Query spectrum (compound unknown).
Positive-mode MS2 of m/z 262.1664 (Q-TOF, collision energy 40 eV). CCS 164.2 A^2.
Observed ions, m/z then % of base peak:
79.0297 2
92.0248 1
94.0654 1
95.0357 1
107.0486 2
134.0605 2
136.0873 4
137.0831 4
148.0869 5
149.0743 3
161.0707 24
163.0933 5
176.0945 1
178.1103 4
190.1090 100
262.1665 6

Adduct [M+H]+ -> M = 262.1664 - 1.0073 = 261.1591 Da
For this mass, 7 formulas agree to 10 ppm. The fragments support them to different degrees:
C13H19N5O +0.6 ppm, 95%
C11H24N3O2P -5.7 ppm, 72%
C12H24ClN3O -6.4 ppm, 71%
Of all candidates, C13H19N5O explains the product ions best (+0.6 ppm, RDBE 7).
Reading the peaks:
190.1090 C9H12N5+, loss of C4H8O
178.1103 C8H12N5+, loss of C5H8O
Annotated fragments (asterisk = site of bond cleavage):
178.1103 *N(*)c1cc(CCC)nc2ncnn12
Pretty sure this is C1N(c2cc(CCC)nc3ncnn23)CC1(O)CC - formula checks out as C13H19N5O.
